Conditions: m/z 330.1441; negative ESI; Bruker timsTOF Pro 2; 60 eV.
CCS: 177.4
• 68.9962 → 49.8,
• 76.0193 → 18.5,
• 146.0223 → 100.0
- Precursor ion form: [M-H]-
- Identify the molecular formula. C15H20F3N3O2
- Proposed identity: N-[2-methyl-2-(morpholin-4-yl)propyl]-6-(trifluoromethyl)pyridine-3-carboxamide
- Report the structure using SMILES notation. CC(C)(CNC(=O)c1ccc(C(F)(F)F)nc1)N1CCOCC1
